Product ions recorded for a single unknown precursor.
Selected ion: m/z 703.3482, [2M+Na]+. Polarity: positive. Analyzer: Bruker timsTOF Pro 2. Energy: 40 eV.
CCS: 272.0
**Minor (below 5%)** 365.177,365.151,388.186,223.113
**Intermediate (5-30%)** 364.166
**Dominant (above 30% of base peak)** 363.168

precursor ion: C40H48N4NaO6+
fragments: 363.168 C20H24N2NaO3+
formula: C20H24N2O3
smiles: COCC(N)C(=O)NCc1ccc(-c2ccc3c(c2)CC(C)O3)cc1
